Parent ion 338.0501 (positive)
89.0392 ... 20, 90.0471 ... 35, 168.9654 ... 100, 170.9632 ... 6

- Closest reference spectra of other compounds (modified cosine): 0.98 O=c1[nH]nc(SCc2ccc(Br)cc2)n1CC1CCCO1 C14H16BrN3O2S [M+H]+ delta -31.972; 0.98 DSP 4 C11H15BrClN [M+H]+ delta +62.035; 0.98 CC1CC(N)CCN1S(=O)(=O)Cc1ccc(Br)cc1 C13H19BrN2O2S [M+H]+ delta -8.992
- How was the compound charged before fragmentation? [M+H]+
- Chemical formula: C14H16BrN3O2
- Looking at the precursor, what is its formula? C14H17BrN3O2+
- Identify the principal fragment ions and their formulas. 168.9654 C7H6Br+; 90.0471 C7H6+; 89.0392 C7H5+
- Canonical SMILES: N(C)(Cc1ccc(Br)cc1)C(=O)Nc1c(C)noc1C
- Which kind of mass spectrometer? Bruker timsTOF Pro 2
- Which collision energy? 60 eV
- Collision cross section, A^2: 168.8
